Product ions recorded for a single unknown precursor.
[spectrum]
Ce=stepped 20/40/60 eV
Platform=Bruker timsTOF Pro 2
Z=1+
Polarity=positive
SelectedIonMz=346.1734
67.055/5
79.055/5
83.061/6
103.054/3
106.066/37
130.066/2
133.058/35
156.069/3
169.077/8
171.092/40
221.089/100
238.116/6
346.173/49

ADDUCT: [M+H]+
FORMULA: C19H21F2N3O
SMILES: O=C(CC1C=CCC1)NC(Cc1nccn1C(F)F)c1ccccc1
